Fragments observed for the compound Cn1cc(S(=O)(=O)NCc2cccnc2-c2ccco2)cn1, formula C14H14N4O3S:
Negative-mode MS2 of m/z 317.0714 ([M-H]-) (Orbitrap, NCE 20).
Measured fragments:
317.071:999 145.007:468 81.045:198 77.965:28
